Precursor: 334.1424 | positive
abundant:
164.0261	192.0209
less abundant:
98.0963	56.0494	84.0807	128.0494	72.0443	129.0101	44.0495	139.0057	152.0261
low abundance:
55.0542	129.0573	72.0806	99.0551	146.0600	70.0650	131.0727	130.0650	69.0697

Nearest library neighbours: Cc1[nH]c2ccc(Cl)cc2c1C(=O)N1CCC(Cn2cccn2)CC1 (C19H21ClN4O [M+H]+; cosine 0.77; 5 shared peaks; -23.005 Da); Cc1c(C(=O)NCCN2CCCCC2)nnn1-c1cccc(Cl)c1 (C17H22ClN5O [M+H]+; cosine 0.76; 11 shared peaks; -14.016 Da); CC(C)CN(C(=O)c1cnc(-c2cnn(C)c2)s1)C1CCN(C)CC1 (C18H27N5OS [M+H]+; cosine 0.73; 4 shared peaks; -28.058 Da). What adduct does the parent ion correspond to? [M+H]+. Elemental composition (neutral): C16H20ClN5O. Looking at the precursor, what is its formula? C16H21ClN5O+. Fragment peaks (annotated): 98.0963 C6H12N+, 84.0807 C5H10N+, 72.0443 C3H6NO+, 56.0494 C3H6N+, 44.0495 C2H6N+. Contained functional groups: amide, tertiary amine, benzene ring, pyrrolidine, aryl chloride. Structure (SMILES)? Cc1c(C(=O)NCCN2CCCC2)nnn1-c1cccc(Cl)c1. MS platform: Orbitrap ID-X. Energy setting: NCE 60%.
